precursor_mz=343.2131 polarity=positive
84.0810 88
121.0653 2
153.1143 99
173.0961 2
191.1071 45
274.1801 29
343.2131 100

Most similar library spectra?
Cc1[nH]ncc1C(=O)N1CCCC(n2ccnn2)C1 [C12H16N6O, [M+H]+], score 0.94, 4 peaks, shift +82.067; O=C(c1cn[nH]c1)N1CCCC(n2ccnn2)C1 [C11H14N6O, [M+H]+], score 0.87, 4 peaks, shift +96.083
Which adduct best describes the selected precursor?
[M+H]+
Determine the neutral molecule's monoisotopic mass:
342.2056
Molecular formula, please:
C19H26N4O2
Hallmark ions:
84.0810 = tetrahydropyridinium (piperidine type)
Please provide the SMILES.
COc1ccccc1CC(C)CC(=O)N1CCCC(n2cncn2)C1
Q: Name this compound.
4-(2-methoxyphenyl)-3-methyl-1-[3-(1H-1,2,4-triazol-1-yl)piperidin-1-yl]butan-1-one
Instrument:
Bruker timsTOF Pro 2
CE:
20 eV
Collision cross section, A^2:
175.5
